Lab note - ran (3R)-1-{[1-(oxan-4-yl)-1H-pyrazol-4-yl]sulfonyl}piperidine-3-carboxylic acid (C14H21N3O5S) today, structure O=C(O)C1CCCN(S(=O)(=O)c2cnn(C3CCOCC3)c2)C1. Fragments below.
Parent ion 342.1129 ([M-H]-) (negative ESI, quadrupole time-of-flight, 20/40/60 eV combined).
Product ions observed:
- MAJOR, over 30%: 151.089 [C8H11N2O-], 298.122 [C13H20N3O3S-], 342.113 [C14H20N3O5S-]
- MINOR, up to 5%: 77.964 [NO2S-], 93.043, 93.046 [C5H5N2-], 230.064
Ion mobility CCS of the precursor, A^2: 182.5
